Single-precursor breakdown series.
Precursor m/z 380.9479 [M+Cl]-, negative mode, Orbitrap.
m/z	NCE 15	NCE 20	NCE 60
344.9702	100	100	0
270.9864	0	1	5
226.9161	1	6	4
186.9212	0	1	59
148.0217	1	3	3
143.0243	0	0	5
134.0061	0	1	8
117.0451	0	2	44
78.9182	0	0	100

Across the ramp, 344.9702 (C15H10BrN2OS-) is the base peak at the low end and 78.9182 (Br-) at the high end.
Top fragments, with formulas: 344.9702 C15H10BrN2OS-; 186.9212 C6H4BrS-; 117.0451 C7H5N2-; 78.9182 Br-. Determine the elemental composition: C15H11BrN2OS. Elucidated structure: c1cc(SCC(=O)Nc2ccc(C#N)cc2)ccc1Br. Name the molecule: 2-[(4-bromophenyl)sulfanyl]-N-(4-cyanophenyl)acetamide.
